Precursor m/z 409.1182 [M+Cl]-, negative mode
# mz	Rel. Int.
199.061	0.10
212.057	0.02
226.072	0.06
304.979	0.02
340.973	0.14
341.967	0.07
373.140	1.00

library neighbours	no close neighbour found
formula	C20H18N6O2
fragments	373.140 C20H17N6O2-
neutral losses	ClH (hydrogen chloride) to 373.140
smiles	Cc1ccc(C)c(NC(=O)Cn2cnc(-c3noc(-c4ccncc4)n3)c2)c1
instrument	Orbitrap ID-X
collision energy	NCE 20%
